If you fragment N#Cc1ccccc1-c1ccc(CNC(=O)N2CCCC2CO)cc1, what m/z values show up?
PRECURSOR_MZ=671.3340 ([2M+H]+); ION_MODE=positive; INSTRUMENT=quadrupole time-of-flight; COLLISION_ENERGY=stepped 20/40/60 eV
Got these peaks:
	102.092 / 25 C5H12NO+
	128.071 / 6 C6H10NO2+
	192.081 / 44 C14H10N+
	209.108 / 6 C14H13N2+
	318.160 / 3 C20H20N3O+
	336.171 / 100 C20H22N3O2+
